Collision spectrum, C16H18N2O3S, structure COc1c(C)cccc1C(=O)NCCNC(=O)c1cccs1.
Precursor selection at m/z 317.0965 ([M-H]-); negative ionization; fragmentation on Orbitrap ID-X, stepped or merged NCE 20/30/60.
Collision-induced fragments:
- MAJOR, > 30 %: 41.9982 82.9957 317.0964
- MODERATE, 5–30 %: 44.9978 233.0931
